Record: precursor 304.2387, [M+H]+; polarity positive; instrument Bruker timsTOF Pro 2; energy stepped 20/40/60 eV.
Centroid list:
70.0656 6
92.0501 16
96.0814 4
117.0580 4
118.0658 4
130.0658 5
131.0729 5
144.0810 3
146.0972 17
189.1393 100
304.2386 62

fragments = 189.1393 C12H17N2+, 146.0972 C10H12N+, 92.0501 C6H6N+
formula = C18H29N3O
rdbe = 6
smiles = CC(C)C(C)NC(=O)CN1CCC(Cc2cccnc2)CC1
